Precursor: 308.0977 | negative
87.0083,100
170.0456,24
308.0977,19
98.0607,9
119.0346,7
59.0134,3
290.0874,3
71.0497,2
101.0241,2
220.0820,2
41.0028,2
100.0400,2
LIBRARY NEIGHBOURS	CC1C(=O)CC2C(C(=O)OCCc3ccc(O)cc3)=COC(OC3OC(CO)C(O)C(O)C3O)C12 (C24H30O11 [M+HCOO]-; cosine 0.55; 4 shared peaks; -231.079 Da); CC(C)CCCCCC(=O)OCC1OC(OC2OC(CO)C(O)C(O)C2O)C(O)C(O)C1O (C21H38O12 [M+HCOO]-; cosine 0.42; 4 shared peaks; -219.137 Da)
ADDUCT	[M-H]-
CANDIDATE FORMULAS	C10H14F3N5O3 (+0.3 ppm), C8H16F5N5S (+1.0 ppm), C15H17ClFN3O (+1.8 ppm), C14H17FN3O2P (+2.4 ppm), C11H19NO9 (-3.3 ppm); 19 CHNOPSFCl formulas within 5 ppm
FORMULA	C11H19NO9
DIAGNOSTIC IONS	59.0134 = acetate or sugar cross-ring ion
CLASS	Organooxygen compounds / Carbohydrates and carbohydrate conjugates
GROUPS	carboxylic acid, amide, alcohol
NAME	N-acetylneuraminic acid
SMILES	CC(=O)NC1C(O)CC(O)(C(=O)O)OC1C(O)C(O)CO
MAIN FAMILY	Hominidae
INSTRUMENT	Orbitrap ID-X
COLLISION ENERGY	stepped or merged NCE 15/20/60
